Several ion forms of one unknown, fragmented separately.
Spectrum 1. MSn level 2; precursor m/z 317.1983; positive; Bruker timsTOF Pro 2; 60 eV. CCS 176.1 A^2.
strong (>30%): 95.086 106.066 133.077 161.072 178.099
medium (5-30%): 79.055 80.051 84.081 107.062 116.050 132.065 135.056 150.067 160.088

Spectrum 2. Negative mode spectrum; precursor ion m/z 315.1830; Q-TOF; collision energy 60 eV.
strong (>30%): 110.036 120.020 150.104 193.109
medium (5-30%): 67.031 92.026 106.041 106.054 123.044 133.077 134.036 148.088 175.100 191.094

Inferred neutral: 316.1910 from 317.1983 as [M+H]+, 316.1903 from 315.1830 as [M-H]-
Formula	C17H24N4O2
Fragments	from the [M-H]- precursor, 193.109 C9H13N4O-, 175.100 C9H11N4-, 150.104 C8H12N3-, 120.020 C5H2N3O-, 110.036 C4H4N3O-
Smiles	C1CCCN(C(=O)CC2=CCCCC2)C1c1[nH]ncc1C(N)=O
